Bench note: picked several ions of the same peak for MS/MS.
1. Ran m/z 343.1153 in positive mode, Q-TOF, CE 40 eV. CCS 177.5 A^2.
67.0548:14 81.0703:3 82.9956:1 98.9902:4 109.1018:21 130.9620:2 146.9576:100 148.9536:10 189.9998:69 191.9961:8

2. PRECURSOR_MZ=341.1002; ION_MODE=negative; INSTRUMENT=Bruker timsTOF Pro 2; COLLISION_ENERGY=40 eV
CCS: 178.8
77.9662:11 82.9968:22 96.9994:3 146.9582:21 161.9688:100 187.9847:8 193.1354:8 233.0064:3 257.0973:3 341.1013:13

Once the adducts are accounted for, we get 342.1080 from 343.1153 as [M+H]+, 342.1075 from 341.1002 as [M-H]-.
Formula	C15H22N2O3S2
Fragments	from the [M+H]+ precursor, 189.9998 C6H8NO2S2+; 146.9576 C4H3O2S2+; 109.1018 C8H13+; 67.0548 C5H7+
Smiles	C1CCC=C(CCNC(=O)C(C)NS(=O)(=O)c2cccs2)C1
